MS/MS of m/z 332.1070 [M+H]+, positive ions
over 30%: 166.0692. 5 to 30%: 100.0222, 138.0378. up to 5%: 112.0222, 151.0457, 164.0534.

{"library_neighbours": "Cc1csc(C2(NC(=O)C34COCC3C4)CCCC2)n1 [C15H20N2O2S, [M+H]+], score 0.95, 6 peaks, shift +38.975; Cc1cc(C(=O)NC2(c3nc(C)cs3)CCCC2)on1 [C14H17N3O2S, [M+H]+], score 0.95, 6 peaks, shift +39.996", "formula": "C16H17N3O3S", "fragments": "166.0692 C9H12NS+; 164.0534 C9H10NS+; 138.0378 C7H8NS+; 112.0222 C5H6NS+; 100.0222 C4H6NS+", "smiles": "Cc1csc(C2(NC(=O)c3cccc(C(=O)O)n3)CCCC2)n1", "instrument": "Bruker timsTOF Pro 2", "collision_energy": "40 eV", "ccs": "176.1"}
